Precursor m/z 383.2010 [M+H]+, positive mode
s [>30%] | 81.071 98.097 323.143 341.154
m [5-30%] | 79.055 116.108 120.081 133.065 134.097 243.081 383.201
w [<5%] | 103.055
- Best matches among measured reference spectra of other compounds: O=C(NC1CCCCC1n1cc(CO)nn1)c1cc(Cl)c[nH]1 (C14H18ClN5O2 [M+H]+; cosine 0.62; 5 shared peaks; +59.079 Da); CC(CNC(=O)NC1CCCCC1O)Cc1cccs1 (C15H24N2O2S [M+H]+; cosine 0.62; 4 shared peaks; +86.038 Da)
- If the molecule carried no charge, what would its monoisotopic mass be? 382.1926
- Which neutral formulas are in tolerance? C16H31FN2O5S (-0.1 ppm), C18H28FN4O2P (+0.9 ppm), C24H27FO3 (-1.8 ppm), C17H24F2N6O2 (+2.2 ppm), C19H30N2O4S (+2.9 ppm); 67 CHNOPSFCl formulas within 10 ppm
- What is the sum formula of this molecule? C19H30N2O4S
- The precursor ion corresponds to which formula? C19H31N2O4S+
- Translate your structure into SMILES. CNS(=O)(=O)c1ccc(CCC(=O)NC2CC(OC(C)C)C2(C)C)cc1
- Instrument: Bruker timsTOF Pro 2
- CE: stepped 20/40/60 eV
- CCS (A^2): 189.2
